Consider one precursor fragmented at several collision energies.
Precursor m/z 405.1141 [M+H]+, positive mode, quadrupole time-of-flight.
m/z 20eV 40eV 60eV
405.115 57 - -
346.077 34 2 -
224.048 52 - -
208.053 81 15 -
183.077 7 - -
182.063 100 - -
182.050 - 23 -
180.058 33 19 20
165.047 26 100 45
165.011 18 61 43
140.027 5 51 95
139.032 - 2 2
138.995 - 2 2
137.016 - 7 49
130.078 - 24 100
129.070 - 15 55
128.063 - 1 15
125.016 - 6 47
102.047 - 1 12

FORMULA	C21H22Cl2N2O2
SMILES	CC(=O)NC(CC(=O)N1CCCC1c1ccc(Cl)cc1)c1ccc(Cl)cc1
